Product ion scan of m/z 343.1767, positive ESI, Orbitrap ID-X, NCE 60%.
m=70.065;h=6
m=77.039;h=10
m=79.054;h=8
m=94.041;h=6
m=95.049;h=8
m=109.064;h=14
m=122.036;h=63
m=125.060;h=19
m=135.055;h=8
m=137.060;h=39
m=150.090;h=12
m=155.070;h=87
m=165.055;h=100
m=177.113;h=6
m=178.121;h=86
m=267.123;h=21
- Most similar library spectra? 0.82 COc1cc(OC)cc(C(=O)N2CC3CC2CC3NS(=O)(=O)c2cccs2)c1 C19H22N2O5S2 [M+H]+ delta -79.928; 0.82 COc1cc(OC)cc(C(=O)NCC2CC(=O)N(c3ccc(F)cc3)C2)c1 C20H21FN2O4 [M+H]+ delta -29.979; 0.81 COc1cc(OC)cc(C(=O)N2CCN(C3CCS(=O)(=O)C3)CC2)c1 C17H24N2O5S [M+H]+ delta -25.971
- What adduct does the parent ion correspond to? [M+H]+
- Monoisotopic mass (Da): 342.1692
- Formula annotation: C18H22N4O3
- Key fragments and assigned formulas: 267.123 C15H15N4O+, 178.121 C9H14N4+, 165.055 C9H9O3+, 150.090 C7H10N4+, 137.060 C8H9O2+, 125.060 C7H9O2+, 122.036 C7H6O2+, 109.064 C7H9O+
- Diagnostic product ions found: 77.039 = phenyl, 70.065 = pyrrolinium (proline/pyrrolidine immonium)
- Elucidated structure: COc1cc(OC)cc(C(=O)NCc2ccnc(N3CCCC3)n2)c1
